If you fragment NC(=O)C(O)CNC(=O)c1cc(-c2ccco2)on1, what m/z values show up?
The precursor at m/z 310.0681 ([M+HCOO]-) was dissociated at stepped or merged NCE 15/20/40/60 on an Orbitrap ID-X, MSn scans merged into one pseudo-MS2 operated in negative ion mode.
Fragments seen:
(65.9984 100) C3NO-;(134.0245 74) C7H4NO2-;(67.0188 26) C4H3O-;(49.0083 12) C4H-;(41.0031 8) C2HO-;(90.0349 7) C6H4N-;(44.9977 4);(64.0191 4);(264.0620 3) C11H10N3O5-;(92.0141 3)
